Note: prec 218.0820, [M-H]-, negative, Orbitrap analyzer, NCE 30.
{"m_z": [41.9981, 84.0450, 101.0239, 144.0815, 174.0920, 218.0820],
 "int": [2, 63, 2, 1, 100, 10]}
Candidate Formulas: C12H13NO3 (-1.2 ppm), C6H14N5O2P (+3.5 ppm), C7H13F4NO2 (+4.7 ppm); 5 CHNOPSFCl formulas within 5 ppm
Formula: C12H13NO3
Fragments: 174.0920 C11H12NO-; 84.0450 C4H6NO-
Smiles: O=C(O)c1cccc(CN2CCCC2=O)c1
